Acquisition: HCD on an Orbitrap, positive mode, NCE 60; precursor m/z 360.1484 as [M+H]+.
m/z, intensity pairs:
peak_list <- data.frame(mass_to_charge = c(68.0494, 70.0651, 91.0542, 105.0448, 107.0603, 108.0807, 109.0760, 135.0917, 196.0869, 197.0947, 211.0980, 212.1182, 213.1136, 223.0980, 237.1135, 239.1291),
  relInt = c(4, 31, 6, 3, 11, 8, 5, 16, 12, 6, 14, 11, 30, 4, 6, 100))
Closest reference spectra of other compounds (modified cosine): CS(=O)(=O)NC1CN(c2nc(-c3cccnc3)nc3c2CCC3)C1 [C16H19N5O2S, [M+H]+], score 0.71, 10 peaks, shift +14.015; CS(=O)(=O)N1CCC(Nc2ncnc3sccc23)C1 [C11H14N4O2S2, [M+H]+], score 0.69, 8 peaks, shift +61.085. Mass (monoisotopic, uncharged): 359.1416. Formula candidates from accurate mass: C15H23FN3O4P (+0.3 ppm), C17H21N5O2S (-1.3 ppm), C17H27ClNO3P (-1.6 ppm), C25H17N3 (-3.1 ppm), C16H26Cl2F3N (+4.7 ppm); 32 CHNOPSFCl formulas within 5 ppm. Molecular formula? C17H21N5O2S. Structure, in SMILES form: CS(=O)(=O)NC1CC(Nc2nc(-c3cccnc3)nc3c2CCC3)C1.
